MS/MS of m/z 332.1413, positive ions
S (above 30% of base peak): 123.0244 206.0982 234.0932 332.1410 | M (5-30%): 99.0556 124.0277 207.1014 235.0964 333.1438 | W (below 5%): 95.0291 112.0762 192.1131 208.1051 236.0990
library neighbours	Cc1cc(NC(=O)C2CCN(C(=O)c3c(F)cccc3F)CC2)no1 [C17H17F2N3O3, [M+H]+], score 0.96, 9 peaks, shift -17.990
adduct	[M+H]+
formula	C17H18FN3O3
rdbe	10
smiles	Cc1cc(NC(=O)C2CCN(C(=O)c3ccccc3F)CC2)no1
name	1-(2-fluorobenzoyl)-N-(5-methyl-1,2-oxazol-3-yl)piperidine-4-carboxamide
instrument	Bruker timsTOF Pro 2
collision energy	20 eV
ccs	175.1
